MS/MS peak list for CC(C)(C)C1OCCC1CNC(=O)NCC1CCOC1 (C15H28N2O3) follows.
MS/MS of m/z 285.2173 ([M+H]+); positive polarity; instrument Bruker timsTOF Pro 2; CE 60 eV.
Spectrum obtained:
m/z (Th);abundance (%);assignment
67.054;37;C5H7+
69.070;22;C5H9+
77.040;24;
79.054;57;C6H7+
81.070;100;C6H9+
83.049;60;C5H7O+
85.064;19;C5H9O+
95.084;20;C7H11+
CCS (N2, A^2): 169.6
